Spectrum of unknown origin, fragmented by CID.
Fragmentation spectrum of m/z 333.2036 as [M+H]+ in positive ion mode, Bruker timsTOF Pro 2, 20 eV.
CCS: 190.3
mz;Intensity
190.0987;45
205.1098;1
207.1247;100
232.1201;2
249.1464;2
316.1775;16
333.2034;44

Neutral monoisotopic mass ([M+H]+): 333.2036 - 1.0073 = 332.1963 Da
Elemental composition C16H24N6O2 (+0.8 ppm, RDBE 8), picked from 25 formulas within 10 ppm.
Fragment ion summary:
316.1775 C16H22N5O2+, loss of ammonia (H3N)
207.1247 C10H15N4O+, loss of C6H10N2O
190.0987 C10H12N3O+, loss of C6H13N3O
Substructure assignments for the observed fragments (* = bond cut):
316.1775 *C(=O)c1cc(C2CCCN(Cc3noc(CCCC)n3)C2)n[nH]1
207.1247 *CN1CCCC(c2cc(C(N)=O)[nH]n2)C1
190.0987 *CN1CCCC(c2cc(C(*)=O)[nH]n2)C1
Assigned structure C(c1noc(CCCC)n1)N1CCCC(c2cc(C(N)=O)[nH]n2)C1; molecular formula C16H24N6O2.
